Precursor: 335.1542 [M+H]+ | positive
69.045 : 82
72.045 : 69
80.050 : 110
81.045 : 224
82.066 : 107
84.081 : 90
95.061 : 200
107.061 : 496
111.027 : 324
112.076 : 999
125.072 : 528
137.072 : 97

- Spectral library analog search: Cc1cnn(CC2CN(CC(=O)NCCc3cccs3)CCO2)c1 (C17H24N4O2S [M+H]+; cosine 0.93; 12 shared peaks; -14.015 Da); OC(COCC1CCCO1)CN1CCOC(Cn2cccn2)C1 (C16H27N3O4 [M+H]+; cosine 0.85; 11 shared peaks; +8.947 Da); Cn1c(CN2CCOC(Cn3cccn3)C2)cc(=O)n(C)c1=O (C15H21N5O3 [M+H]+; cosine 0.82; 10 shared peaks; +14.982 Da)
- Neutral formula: C16H22N4O2S
- Write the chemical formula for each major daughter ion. 125.072 C6H9N2O+, 112.076 C6H10NO+, 107.061 C6H7N2+
- In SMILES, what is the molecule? C(CNC(=O)CN1CCOC(Cn2cccn2)C1)c1cccs1
- Which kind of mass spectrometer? Bruker timsTOF Pro 2
- Which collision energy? 60 eV
- CCS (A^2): 176.7
